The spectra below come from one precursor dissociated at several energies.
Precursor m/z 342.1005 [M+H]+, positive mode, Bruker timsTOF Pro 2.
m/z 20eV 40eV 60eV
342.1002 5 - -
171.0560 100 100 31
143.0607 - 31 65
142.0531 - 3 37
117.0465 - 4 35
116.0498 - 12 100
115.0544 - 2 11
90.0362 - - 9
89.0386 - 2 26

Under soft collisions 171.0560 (C10H7N2O+) leads; under hard collisions 116.0498 (C8H6N+) leads.
Fragments: 171.0560 C10H7N2O+, 143.0607 C9H7N2+, 142.0531 C9H6N2+, 116.0498 C8H6N+, 89.0386 C7H5+
Formula: C18H16ClN3O2
Smiles: COc1cc(Cl)c(C)cc1NC(=O)c1ccc(-n2cccn2)cc1
